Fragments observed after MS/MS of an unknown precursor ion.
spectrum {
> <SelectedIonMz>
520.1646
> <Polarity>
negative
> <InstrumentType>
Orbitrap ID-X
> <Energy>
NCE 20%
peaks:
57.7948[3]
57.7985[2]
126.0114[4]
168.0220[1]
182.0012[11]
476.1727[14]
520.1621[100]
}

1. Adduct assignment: [M-H]-
2. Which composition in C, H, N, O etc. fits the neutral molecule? C28H28ClN3O5
3. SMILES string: O=C(COCC(=O)N1CCN(C(c2ccccc2)c2ccccc2)CC1)Nc1ccc(Cl)cc1C(=O)O
